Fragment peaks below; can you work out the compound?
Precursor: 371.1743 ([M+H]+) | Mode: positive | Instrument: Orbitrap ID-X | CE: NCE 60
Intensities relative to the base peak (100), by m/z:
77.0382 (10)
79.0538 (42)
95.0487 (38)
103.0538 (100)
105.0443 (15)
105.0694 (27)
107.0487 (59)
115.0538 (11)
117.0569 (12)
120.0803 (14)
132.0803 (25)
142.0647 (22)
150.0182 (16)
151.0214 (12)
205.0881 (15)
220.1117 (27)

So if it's [M+H]+, the molecule itself is 371.1743 - 1.0073 = 370.1670 Da.
5 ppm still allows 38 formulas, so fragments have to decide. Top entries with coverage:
C17H19FN8O +1.2 ppm, 94%
C14H20F2N8O2 -1.9 ppm, 94%
C24H22N2O2 -3.0 ppm, 94%
Parsimony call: C24H22N2O2 (-3.0 ppm, RDBE 15) beats C17H19FN8O, which covers the fragments equally but needs more heteroatom kinds.
Candidate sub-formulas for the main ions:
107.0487 C7H7O+, loss of C17H16N2O
105.0694 C8H9+, loss of C16H14N2O2
103.0538 C8H7+, loss of C16H16N2O2
95.0487 C6H7O+, loss of C18H16N2O
79.0538 C6H7+, loss of C18H16N2O2
Final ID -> O=C(COc1ccccc1)NCC(c1ccccc1)c1c[nH]c2ccccc12 | C24H22N2O2
